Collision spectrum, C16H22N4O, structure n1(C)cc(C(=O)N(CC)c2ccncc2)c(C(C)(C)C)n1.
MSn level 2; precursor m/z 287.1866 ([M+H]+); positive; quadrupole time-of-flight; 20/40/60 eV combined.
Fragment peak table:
> 30 %: [165.103 192.150]
5–30 %: [121.077 122.084 123.056 164.119 287.187]
≤ 5 %: [95.062 106.066 107.061 123.092 147.092 148.089 150.079]
